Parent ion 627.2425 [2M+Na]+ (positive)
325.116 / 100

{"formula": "C16H18N2O4", "instrument": "Bruker timsTOF Pro 2", "collision_energy": "stepped 20/40/60 eV", "ccs": "241.2"}
